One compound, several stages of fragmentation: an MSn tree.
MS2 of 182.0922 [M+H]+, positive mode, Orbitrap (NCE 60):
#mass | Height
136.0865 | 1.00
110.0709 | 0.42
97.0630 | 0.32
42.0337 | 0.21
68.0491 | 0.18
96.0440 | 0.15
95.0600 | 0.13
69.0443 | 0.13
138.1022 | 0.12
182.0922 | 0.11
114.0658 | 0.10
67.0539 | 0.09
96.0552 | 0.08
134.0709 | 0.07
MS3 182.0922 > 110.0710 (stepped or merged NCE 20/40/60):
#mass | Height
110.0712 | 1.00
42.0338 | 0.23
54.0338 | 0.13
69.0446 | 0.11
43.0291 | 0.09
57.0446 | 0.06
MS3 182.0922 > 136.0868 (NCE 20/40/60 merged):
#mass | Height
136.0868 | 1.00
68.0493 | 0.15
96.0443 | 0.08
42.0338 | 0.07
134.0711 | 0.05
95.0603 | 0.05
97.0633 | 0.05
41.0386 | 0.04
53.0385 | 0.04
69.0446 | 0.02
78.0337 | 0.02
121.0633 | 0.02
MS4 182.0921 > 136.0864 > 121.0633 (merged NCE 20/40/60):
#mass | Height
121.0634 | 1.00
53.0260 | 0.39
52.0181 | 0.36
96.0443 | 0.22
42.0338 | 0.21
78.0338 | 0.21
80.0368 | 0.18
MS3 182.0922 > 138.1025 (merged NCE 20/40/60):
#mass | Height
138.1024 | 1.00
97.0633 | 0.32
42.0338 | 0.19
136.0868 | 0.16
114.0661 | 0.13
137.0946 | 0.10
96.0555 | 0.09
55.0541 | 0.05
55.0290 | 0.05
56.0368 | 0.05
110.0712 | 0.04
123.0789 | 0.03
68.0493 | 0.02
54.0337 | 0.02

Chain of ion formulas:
C8H12N3O2+ -(C3H4O2)-> C5H8N3+
C8H12N3O2+ -(CH2O2)-> C7H10N3+ -(CH3)-> C6H7N3+
C8H12N3O2+ -(CO2)-> C7H12N3+
- What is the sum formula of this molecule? C8H11N3O2
- Tentative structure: Cc1nc2n(n1)CC(C(=O)O)CC2
